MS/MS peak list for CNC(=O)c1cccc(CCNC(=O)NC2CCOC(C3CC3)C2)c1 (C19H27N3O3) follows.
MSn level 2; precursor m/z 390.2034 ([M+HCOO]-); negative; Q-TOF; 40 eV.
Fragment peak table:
peak_mz | Abundance | annotation
160.0767 | 100 | C10H10NO-
183.1133 | 29 | C9H15N2O2-
103.0551 | 22 | C8H7-
174.0563 | 11 | C10H8NO2-
113.0714 | 8 | C5H9N2O-
128.0475 | 4 | 
CCS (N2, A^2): 192.3
